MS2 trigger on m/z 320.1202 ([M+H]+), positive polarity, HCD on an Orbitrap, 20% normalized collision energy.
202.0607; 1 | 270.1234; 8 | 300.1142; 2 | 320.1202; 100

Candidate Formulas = C16H15F2N3O2 (-1.0 ppm), C8H17ClF3N7O (-1.9 ppm), C11H21N5O2S2 (-2.3 ppm), C19H14FN3O (+2.6 ppm), C9H12F3N9O (+3.9 ppm); 28 CHNOPSFCl formulas within 5 ppm
Formula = C16H15F2N3O2
Precursor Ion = C16H16F2N3O2+
Fragments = 270.1234 C15H16N3O2+
Smiles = O=C(c1cc2ccncc2c(=O)[nH]1)N1CCC2(CC1)CC2(F)F
